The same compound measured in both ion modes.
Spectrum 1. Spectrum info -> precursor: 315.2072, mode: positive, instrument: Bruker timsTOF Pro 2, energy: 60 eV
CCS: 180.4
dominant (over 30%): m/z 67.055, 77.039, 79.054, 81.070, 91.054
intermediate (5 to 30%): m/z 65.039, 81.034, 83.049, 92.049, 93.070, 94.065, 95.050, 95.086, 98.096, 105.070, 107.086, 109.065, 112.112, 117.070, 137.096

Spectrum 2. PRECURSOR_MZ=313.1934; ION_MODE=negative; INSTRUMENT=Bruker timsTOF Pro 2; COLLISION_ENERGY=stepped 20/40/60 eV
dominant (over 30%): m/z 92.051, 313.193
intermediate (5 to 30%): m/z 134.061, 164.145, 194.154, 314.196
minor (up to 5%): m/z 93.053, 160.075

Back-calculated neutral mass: 314.1999 from 315.2072 as [M+H]+; 314.2007 from 313.1934 as [M-H]-.
FORMULA	C19H26N2O2
FRAGMENTS	from the [M+H]+ precursor, 91.054 C7H7+; 81.070 C6H9+; 79.054 C6H7+; 77.039 C6H5+; 67.055 C5H7+
SMILES	CC(CC(=O)Nc1ccccc1)NC1C2CCOC2C12CCC2
